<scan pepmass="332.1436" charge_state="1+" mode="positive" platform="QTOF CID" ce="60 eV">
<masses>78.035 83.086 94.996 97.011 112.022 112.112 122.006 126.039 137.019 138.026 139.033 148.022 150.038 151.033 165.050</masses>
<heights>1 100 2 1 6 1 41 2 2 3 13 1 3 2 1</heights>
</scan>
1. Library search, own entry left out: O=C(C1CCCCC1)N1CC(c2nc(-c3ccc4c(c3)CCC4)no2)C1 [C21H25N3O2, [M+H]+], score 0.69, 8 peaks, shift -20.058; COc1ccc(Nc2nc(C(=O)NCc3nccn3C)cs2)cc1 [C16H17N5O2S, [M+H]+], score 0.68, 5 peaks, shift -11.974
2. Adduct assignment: [M+H]+
3. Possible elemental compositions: C17H21N3O2S (+2.6 ppm), C11H23F2N3O4S (-4.3 ppm), C10H26N3O5PS (+9.8 ppm); 55 CHNOPSFCl formulas within 10 ppm
4. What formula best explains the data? C17H21N3O2S
5. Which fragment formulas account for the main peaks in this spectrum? 139.033 C6H7N2S+, 83.086 C6H11+
6. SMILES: Cc1cscc1-c1noc(C2CN(C(=O)C3CCCCC3)C2)n1
